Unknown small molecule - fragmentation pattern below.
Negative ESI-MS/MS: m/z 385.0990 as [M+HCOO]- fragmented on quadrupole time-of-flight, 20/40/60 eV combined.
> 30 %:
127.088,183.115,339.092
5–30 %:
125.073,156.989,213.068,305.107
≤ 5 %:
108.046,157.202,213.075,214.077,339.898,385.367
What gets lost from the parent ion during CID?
CH2O2 (formic acid from the adduct) to 339.092
Identify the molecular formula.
C16H21ClN2O2S
Give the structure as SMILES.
CC(SCc1cccc(Cl)c1)C(=O)N1CCCC(C(N)=O)C1
